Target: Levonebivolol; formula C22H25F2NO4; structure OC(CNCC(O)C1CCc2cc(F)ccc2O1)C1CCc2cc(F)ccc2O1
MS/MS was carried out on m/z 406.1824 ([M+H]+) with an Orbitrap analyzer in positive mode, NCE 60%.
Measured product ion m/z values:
177.0714	39	C11H10FO+
151.0554	999	C9H8FO+
125.0396	120	C7H6FO+
123.0603	756	C8H8F+
109.0446	67	C7H6F+
103.0540	302	C8H7+
58.0649	67	C3H8N+
44.0494	672	C2H6N+
